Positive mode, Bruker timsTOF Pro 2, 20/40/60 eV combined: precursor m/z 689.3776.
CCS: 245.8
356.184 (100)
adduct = [2M+Na]+
formula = C19H27NO4
precursor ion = C38H54N2NaO8+
